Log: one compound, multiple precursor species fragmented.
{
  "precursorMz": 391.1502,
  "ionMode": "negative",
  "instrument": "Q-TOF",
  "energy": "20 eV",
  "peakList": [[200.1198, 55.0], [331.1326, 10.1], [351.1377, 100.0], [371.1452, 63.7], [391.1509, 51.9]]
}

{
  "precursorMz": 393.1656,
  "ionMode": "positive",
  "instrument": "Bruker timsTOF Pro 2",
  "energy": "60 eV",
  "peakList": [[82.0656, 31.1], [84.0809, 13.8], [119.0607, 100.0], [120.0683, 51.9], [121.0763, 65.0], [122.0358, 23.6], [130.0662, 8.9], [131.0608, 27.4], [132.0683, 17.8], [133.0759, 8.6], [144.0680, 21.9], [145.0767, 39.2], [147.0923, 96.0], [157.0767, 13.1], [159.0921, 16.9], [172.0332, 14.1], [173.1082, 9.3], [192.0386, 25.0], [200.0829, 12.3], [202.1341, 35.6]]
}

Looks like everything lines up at 392.1575 from 391.1502 as [M-H]-; 392.1583 from 393.1656 as [M+H]+ neutral.
Formula	C18H19F3N6O
Fragments	from the [M+H]+ precursor, 202.1341 C12H16N3+, 192.0386 C6H5F3N3O+, 131.0608 C8H7N2+, 119.0607 C7H7N2+, 82.0656 C5H8N+
Smiles	O=C(Nc1cnn(CC(F)(F)F)c1)N1CCC(c2c[nH]c3ncccc23)CC1
